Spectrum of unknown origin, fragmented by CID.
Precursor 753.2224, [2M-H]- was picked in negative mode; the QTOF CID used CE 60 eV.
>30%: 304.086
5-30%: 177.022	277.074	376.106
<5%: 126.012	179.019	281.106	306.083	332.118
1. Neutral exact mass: 377.1142
2. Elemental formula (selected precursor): C36H39Cl2N6O8-
3. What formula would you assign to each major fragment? 304.086 C15H15ClN3O2-; 177.022 C9H6ClN2-
4. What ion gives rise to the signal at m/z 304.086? C15H15ClN3O2-
5. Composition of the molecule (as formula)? C18H20ClN3O4
6. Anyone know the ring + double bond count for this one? 10
7. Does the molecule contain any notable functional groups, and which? carboxylic acid; amide; benzene ring; pyrazole; aryl chloride
8. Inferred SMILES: O=C(O)CCN(C(=O)c1cnn(-c2ccc(Cl)cc2)c1)C1CCOCC1
